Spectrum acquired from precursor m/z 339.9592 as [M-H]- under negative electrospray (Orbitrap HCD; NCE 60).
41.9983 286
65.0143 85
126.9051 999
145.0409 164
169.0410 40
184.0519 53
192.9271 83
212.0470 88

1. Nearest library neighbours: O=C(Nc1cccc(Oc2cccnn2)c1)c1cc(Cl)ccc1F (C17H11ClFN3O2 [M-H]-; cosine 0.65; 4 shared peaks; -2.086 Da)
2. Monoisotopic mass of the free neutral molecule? 340.9661
3. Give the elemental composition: C11H8IN3O2
4. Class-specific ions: 126.9051 = iodide, 41.9983 = cyanate
5. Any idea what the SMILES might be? c1cccc(C(=O)Nc2[nH]c(=O)ncc2I)c1
